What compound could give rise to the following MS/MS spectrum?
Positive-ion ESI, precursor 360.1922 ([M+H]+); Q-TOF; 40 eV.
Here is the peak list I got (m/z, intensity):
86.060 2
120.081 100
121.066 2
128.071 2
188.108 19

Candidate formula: C19H25N3O4. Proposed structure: CC(=O)N1CC(O)CC1C(=O)NC(C)c1ccc(NC(=O)C2CC2)cc1.
